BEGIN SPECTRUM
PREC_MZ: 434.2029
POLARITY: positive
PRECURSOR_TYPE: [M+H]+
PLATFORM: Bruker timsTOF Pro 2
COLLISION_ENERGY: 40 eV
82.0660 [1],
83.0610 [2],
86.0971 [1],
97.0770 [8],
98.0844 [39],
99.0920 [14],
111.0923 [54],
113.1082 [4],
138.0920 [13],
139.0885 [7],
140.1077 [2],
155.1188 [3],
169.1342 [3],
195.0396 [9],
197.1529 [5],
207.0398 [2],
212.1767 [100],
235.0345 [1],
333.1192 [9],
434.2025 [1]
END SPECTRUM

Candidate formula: C21H28FN5O2S
Unsaturation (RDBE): 10
Can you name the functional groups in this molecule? amide, tertiary amine, benzene ring, piperazine, thiazole, aryl fluoride
Report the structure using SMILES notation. c1sc(NC(=O)CN2CCN(CC(=O)NCC(C)C)CC2)nc1-c1ccc(F)cc1
So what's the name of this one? 2-[4-({[4-(4-fluorophenyl)-1,3-thiazol-2-yl]carbamoyl}methyl)piperazin-1-yl]-N-(2-methylpropyl)acetamide
